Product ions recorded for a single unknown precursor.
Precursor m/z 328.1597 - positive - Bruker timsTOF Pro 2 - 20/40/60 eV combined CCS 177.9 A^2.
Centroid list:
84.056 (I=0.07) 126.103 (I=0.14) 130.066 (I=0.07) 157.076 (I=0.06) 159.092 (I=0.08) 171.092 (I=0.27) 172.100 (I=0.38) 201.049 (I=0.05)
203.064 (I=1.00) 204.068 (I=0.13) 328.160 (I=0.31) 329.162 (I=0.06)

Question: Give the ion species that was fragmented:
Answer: [M+H]+
Question: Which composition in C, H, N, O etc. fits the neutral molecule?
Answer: C17H21N5S
Question: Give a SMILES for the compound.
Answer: Cc1cc(-n2ccnc2)ccc1CSc1nnc(C)n1C(C)C
